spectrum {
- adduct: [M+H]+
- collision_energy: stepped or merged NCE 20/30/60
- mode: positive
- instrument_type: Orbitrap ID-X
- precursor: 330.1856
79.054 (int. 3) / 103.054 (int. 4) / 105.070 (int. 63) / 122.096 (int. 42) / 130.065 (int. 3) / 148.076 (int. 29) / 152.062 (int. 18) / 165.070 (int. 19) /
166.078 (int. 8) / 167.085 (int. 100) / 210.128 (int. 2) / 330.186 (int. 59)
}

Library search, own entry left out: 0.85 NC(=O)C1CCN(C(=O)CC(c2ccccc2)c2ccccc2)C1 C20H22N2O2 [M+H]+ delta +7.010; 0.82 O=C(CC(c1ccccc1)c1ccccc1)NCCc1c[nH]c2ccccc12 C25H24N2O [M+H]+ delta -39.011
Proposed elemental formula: C23H23NO
Which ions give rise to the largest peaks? 167.085 C13H11+, 165.070 C13H9+, 148.076 C9H10NO+, 122.096 C8H12N+, 105.070 C8H9+
Which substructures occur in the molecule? amide, benzene ring
Annotation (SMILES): O=C(CC(c1ccccc1)c1ccccc1)NCCc1ccccc1
